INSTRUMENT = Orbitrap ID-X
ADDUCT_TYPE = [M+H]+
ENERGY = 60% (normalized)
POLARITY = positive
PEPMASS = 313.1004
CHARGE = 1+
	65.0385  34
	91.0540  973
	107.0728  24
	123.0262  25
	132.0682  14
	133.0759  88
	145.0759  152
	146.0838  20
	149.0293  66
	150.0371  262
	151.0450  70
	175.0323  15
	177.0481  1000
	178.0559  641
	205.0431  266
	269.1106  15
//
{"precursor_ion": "C17H17N2O2S+", "diagnostic_ions": "91.0540 = benzyl/tropylium", "formula": "C17H16N2O2S", "rdbe": "11", "groups": "ester, aniline nitrogen, benzene ring, pyridine, thiophene", "smiles": "Cc1cc(C)c2c(N)c(C(=O)OCc3ccccc3)sc2n1"}
